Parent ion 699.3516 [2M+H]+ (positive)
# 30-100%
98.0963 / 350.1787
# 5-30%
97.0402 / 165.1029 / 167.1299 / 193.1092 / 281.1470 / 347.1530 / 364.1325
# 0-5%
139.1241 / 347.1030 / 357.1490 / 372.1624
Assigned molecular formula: C17H21F2N5O. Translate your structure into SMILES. O=C(NCCc1ccc(F)c(F)c1)N1CCC(Cn2ccnn2)CC1. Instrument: Bruker timsTOF Pro 2. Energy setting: stepped 20/40/60 eV. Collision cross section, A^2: 245.0.
